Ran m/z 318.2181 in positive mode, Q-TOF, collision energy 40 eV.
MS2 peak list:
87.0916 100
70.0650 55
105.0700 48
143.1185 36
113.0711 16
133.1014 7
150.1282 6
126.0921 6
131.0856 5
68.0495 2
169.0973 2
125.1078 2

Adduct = [M+H]+
Formula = C18H27N3O2
Smiles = CCC(=O)N1CCC(NC(=O)NCCCc2ccccc2C)C1
